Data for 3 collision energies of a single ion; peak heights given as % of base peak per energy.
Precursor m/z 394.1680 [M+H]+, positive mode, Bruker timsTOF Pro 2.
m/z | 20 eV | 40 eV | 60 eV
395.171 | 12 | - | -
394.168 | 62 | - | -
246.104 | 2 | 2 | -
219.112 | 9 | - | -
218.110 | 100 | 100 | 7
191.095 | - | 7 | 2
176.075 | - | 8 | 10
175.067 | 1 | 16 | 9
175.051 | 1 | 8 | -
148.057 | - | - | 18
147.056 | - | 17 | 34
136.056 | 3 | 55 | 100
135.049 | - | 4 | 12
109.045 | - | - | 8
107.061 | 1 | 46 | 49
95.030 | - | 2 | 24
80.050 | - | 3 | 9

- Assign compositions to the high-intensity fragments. 218.110 C12H13FN3+; 175.067 C10H8FN2+; 147.056 C8H7N2O+; 107.061 C6H7N2+; 95.030 C6H4F+
- Predicted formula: C21H20FN5O2
- Name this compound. 1-(2-fluorophenyl)-N-{1-[3-(4-methoxyphenyl)-1,2,4-oxadiazol-5-yl]ethyl}-5-methyl-1H-pyrazol-4-amine
- SMILES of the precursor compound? COc1ccc(-c2noc(C(C)Nc3cnn(-c4ccccc4F)c3C)n2)cc1
